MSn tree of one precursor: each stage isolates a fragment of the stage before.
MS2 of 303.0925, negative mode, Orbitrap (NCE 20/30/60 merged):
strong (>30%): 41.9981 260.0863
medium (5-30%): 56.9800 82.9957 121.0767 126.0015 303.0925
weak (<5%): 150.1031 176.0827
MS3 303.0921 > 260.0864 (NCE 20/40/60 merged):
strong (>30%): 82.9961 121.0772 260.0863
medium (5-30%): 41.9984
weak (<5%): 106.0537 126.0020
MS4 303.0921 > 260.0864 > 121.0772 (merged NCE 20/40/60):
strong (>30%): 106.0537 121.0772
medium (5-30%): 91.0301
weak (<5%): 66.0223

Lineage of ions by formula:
C14H15N4O2S- -(CHNO)-> C13H14N3OS- -(C6H5NOS)-> C7H9N2-
adduct: [M-H]-
formula: C14H16N4O2S
smiles: NC(=O)c1ccc(C(=O)N2CCC(c3ncc[nH]3)CC2)s1
